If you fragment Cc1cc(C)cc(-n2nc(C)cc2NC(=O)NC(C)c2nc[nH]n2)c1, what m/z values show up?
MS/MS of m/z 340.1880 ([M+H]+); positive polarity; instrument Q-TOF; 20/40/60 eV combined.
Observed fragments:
M/Z = 144.076 145.081 146.085 159.093 160.084 161.108 172.063 187.089 188.085 202.135 213.091 228.115 340.190
intensity = 0.03 0.04 0.05 0.04 0.03 0.04 0.04 0.04 0.02 0.07 0.04 1.00 0.02
annotation = - - - - - - - - - [C12H16N3+] - [C13H14N3O+] [C17H22N7O+]
Collision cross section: 183.7
